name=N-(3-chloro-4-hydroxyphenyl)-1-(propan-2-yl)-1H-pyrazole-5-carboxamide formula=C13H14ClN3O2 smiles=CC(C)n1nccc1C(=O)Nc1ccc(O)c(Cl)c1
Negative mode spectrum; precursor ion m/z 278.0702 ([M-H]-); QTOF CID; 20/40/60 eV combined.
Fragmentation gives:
67.031/13
82.067/2
132.009/9
167.985/64
236.023/20
278.070/100
